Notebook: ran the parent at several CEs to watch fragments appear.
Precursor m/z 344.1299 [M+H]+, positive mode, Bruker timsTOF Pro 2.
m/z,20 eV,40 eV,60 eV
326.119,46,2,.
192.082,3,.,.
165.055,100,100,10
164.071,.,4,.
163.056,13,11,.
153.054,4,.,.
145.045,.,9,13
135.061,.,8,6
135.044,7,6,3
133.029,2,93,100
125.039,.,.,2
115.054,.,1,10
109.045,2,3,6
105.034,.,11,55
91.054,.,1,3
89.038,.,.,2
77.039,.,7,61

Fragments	326.119 C19H17FNO3+, 163.056 C10H8FO+, 145.045 C10H6F+, 133.029 C8H5O2+, 105.034 C7H5O+, 77.039 C6H5+
Formula	C19H18FNO4
Smiles	c1c(CNC(=O)C2CC2c2ccc(F)cc2)ccc(OC)c1C(=O)O
